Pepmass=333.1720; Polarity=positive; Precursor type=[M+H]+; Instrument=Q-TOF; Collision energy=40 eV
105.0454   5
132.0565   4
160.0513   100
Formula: C20H20N4O
Precursor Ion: C20H21N4O+
Smiles: Cc1nn2cccnc2c1C(=O)NCC1CC12CCc1ccccc12
